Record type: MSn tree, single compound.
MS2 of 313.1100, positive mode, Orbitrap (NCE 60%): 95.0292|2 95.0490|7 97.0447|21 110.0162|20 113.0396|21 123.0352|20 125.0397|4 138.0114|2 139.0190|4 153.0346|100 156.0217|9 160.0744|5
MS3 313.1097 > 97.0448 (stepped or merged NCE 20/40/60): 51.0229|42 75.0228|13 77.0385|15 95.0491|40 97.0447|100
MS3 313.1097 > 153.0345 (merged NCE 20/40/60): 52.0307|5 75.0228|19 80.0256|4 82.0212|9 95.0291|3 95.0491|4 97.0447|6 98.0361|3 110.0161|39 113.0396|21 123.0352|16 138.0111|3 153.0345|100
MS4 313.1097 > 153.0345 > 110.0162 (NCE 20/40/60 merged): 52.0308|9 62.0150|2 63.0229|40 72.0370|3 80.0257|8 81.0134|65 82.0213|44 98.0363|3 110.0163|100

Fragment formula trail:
C16H14FN4O2+ -(C10H8N4O2)-> C6H6F+
C16H14FN4O2+ -(C8H8N4)-> C8H6FO2+ -(C2H3O)-> C6H3FO+
{"adduct": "[M+H]+", "formula": "C16H13FN4O2", "smiles": "COc1ccc(F)cc1C(=O)Nc1cccc(-c2ncn[nH]2)c1"}
